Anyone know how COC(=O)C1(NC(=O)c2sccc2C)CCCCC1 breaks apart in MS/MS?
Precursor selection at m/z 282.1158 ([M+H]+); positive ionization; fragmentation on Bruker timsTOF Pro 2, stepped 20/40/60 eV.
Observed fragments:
97.011(8)(C5H5S+) 125.007(100)(C6H5OS+) 127.003(5) 222.095(14)(C12H16NOS+) 250.090(2)(C13H16NO2S+)
CCS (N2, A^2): 159.6
